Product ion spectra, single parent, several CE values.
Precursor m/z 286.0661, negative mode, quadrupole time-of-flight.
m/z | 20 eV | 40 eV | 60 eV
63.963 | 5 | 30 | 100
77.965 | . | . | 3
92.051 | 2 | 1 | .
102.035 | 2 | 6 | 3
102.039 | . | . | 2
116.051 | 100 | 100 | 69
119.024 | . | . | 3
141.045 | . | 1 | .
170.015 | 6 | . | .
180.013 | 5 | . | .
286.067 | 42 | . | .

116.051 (C8H6N-) dominates at low energy and 63.963 (O2S-) at high energy.
1. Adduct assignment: [M-H]-
2. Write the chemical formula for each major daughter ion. 116.051 C8H6N-; 63.963 O2S-
3. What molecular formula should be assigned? C14H13N3O2S
4. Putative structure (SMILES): N#Cc1ccc(CS(=O)(=O)NCc2cccnc2)cc1
